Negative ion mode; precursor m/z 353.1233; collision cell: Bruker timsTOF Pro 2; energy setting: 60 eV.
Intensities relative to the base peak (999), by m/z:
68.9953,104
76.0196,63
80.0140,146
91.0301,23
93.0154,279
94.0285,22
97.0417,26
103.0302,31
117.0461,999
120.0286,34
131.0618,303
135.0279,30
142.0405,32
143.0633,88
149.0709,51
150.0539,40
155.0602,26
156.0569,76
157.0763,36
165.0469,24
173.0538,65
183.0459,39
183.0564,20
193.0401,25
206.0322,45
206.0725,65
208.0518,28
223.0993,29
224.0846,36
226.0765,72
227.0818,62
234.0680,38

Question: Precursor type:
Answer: [M-H]-
Question: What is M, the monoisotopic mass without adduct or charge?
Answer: 354.1304
Question: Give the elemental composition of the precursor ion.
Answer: C16H16F3N4O2-
Question: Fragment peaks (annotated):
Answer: 227.0818 C13H11N2O2-; 156.0569 C9H6N3-; 150.0539 C6H7F3N-; 149.0709 C8H9N2O-; 131.0618 C8H7N2-; 117.0461 C7H5N2-; 80.0140 C4H2NO-; 68.9953 CF3-
Question: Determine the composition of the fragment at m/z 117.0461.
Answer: C7H5N2-
Question: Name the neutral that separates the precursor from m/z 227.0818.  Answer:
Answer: C3H5F3N2
Question: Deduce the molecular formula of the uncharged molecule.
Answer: C16H17F3N4O2
Question: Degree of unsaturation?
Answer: 9
Question: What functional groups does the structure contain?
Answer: amide, nitrile, pyridine, piperidine, trifluoromethyl
Question: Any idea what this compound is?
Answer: N-[1-acetyl-6-(trifluoromethyl)piperidin-3-yl]-5-cyano-6-methylpyridine-2-carboxamide
Question: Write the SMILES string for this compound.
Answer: CC(=O)N1CC(NC(=O)c2ccc(C#N)c(C)n2)CCC1C(F)(F)F
